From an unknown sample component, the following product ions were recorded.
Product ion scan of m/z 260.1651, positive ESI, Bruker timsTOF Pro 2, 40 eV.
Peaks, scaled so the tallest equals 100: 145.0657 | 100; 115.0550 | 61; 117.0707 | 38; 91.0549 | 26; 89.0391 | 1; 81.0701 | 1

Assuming [M+H]+, what neutral mass results? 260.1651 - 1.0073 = 259.1578 Da.
Considering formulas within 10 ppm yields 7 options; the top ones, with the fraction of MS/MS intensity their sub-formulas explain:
C16H21NO2 +2.3 ppm, 100%
C6H19F2N7O2 +3.8 ppm, 55%
C9H18FN7O +8.2 ppm, 56%
The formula C16H21NO2 best accounts for the observed fragments, at +2.3 ppm and RDBE 7.
Going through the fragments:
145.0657 C10H9O+, loss of C6H13NO
117.0707 C9H9+, loss of C7H13NO2
115.0550 C9H7+, loss of C7H15NO2
91.0549 C7H7+, loss of C9H15NO2; benzyl/tropylium
Fragment-to-structure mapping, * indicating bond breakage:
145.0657 *C(=O)c1cccc(C2CC2)c1
117.0707 *c1cccc(C2CC2)c1
115.0550 *c1cccc(C2CC2)c1
It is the C16H21NO2 compound drawn as O=C(c1cccc(C2CC2)c1)N1CCC(CO)CC1.
